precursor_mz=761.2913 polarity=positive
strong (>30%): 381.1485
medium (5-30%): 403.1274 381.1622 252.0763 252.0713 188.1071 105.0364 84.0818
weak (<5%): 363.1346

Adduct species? [2M+H]+
Elemental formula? C18H24N2O5S
State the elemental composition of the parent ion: C36H49N4O10S2+
Which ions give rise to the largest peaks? 188.1071 C12H14NO+, 105.0364 C4H9OS+, 84.0818 C5H10N+
Resolved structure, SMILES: c1(C(=O)N2CCCC(S(=O)(=O)N3CCCC(C(=O)O)C3)C2)ccccc1
Which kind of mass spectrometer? Bruker timsTOF Pro 2
CE: 20/40/60 eV combined
CCS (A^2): 248.3
